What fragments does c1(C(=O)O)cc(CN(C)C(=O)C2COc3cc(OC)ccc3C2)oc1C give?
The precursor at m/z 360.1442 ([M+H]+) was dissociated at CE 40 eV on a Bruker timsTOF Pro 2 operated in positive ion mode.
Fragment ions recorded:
m=79.018 i=2
m=121.029 i=41
m=137.060 i=7
m=139.040 i=100
m=163.076 i=15
Collision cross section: 187.3
